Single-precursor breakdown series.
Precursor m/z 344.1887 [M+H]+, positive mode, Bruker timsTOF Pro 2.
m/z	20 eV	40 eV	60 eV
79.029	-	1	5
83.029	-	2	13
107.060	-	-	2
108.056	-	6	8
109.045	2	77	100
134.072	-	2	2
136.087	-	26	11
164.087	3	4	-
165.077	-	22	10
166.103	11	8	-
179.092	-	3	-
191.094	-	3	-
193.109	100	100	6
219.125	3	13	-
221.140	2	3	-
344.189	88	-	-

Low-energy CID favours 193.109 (C9H13N4O+), whereas high-energy CID favours 109.045 (C7H6F+).
Note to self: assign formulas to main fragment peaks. 219.125 C11H15N4O+; 193.109 C9H13N4O+; 166.103 C10H13FN+; 165.077 C7H9N4O+; 136.087 C7H10N3+; 109.045 C7H6F+
Deduce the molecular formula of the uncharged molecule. C18H22FN5O
Resolved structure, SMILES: CNC(=O)c1ccc(N2CCCN(Cc3ccccc3F)CC2)nn1
